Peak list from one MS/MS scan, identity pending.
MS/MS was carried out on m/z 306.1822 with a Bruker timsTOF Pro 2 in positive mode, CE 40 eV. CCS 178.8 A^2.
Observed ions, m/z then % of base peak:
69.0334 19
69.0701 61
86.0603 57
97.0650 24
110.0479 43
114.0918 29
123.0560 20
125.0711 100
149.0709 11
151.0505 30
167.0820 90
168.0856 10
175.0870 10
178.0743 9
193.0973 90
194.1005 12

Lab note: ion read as [M+H]+, so M = 306.1822 - 1.0073 = 305.1749 Da.
The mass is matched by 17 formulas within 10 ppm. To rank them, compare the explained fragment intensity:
C16H23N3O3 +3.2 ppm, 96%
C11H24ClN7O +6.0 ppm, 90%
C9H20FN9O2 +8.3 ppm, 90%
C9H23N9OS +1.0 ppm, 74%
C10H24N7O2P +6.6 ppm, 74%
Most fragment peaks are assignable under C16H23N3O3, so it is kept (+3.2 ppm, RDBE 7).
Candidate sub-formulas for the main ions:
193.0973 C10H13N2O2+, loss of C6H11NO
167.0820 C8H11N2O2+, loss of C8H13NO
151.0505 C7H7N2O2+, loss of C9H17NO
125.0711 C6H9N2O+, loss of C10H15NO2
110.0479 C5H6N2O+, loss of C11H18NO2
86.0603 C4H8NO+, loss of C12H16N2O2
69.0701 C5H9+, loss of C11H15N3O3
Structural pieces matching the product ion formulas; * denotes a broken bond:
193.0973 *C(C)CC(=O)Nc1ccc(OC)nc1
167.0820 *CC(=O)Nc1ccc(OC)nc1
151.0505 *C(=O)Nc1ccc(OC)nc1
125.0711 *Nc1ccc(OC)nc1
Answer: C16H23N3O3, COc1ccc(NC(=O)CC(C)NC(=O)C2CCCC2)cn1
